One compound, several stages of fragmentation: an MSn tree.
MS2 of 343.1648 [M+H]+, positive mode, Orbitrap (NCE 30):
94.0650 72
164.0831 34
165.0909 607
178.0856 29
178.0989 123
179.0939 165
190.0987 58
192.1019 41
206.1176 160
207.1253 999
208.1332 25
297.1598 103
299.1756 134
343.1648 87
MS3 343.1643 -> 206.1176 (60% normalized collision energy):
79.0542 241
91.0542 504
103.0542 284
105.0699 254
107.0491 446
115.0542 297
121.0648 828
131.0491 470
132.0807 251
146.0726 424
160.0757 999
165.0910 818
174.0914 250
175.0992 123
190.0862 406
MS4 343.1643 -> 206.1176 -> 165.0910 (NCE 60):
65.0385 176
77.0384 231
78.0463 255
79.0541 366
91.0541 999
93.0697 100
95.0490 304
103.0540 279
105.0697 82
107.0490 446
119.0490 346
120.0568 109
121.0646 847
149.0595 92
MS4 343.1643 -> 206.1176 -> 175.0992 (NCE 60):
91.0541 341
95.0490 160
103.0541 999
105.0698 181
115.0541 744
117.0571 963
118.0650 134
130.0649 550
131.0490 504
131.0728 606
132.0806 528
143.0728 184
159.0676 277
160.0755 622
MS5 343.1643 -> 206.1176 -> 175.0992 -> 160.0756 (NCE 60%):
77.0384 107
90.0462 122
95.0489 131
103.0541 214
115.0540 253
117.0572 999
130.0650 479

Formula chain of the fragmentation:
C19H23N2O4+ -(C7H7NO2)-> C12H16NO2+ -(C2H3N)-> C10H13O2+
C19H23N2O4+ -(C7H7NO2)-> C12H16NO2+ -(CH3O)-> C11H13NO+ -(CH3)-> C10H10NO+
- Proposed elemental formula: C19H22N2O4
- Predicted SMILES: COc1cc2c(cc1OC)CCN(C(C(=O)O)c1cccnc1)CC2
